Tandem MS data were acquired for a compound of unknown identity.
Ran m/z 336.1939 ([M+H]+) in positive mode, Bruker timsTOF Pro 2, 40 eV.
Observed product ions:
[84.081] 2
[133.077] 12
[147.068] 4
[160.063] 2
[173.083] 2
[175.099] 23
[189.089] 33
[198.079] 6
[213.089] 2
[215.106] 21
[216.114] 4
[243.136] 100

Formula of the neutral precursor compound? C18H21N7
SMILES: Nc1nc(N2CCCC(Nc3ccccc3)C2)cc(-n2cccn2)n1
